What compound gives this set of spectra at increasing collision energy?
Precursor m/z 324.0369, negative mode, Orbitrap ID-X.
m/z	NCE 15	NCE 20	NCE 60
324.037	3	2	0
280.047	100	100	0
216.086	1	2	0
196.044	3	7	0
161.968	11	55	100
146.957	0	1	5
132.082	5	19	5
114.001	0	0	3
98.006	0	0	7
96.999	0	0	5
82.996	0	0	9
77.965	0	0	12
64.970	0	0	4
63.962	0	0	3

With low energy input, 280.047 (C13H14NO2S2-) is the prominent product ion; with high energy input, 161.968 (C4H4NO2S2-) is.
- How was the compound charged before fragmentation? [M-H]-
- Peak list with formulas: 280.047 C13H14NO2S2-, 161.968 C4H4NO2S2-, 132.082 C9H10N-, 77.965 NO2S-
- Chemical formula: C14H15NO4S2
- Inferred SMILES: O=C(O)Cc1ccc(CCNS(=O)(=O)c2ccsc2)cc1
